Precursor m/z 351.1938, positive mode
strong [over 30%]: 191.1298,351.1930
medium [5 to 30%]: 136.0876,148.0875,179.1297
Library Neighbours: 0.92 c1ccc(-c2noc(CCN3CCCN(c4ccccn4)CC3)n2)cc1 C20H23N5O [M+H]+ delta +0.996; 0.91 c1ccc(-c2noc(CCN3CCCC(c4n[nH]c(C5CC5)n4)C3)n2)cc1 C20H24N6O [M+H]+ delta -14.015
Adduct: [M+H]+
Neutral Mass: 350.1855
Formula: C19H22N6O
Name: 1-[2-(3-phenyl-1,2,4-oxadiazol-5-yl)ethyl]-4-(pyridazin-3-yl)-1,4-diazepane
Smiles: c1ccc(-c2noc(CCN3CCCN(c4cccnn4)CC3)n2)cc1
Instrument: Bruker timsTOF Pro 2
Collision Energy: 20 eV
Ccs: 255.8
